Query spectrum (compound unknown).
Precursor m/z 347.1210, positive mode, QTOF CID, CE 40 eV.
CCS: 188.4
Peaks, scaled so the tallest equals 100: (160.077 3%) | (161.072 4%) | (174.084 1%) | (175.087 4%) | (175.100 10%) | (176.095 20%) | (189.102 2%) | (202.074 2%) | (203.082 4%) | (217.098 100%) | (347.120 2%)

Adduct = [M+H]+
Formula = C18H16F2N2O3
Smiles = CN1C(=O)CCc2cc(NC(=O)COc3ccc(F)cc3F)ccc21
